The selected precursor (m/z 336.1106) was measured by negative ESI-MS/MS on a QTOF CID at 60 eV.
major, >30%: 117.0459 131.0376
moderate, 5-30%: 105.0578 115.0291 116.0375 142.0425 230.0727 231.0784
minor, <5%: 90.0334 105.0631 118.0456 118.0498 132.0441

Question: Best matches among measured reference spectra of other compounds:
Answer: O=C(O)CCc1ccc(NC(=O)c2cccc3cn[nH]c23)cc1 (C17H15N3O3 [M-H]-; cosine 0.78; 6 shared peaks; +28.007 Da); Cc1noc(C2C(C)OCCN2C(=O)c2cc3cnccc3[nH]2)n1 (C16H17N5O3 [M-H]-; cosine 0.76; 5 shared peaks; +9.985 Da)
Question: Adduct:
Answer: [M-H]-
Question: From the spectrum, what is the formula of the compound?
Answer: C17H15N5O3
Question: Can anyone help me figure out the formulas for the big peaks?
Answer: 90.0334 C6H4N-
Question: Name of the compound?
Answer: methyl 4-methyl-3-[4-(1H-1,2,3,4-tetrazol-1-yl)benzamido]benzoate
Question: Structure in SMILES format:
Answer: COC(=O)c1ccc(C)c(NC(=O)c2ccc(-n3cnnn3)cc2)c1
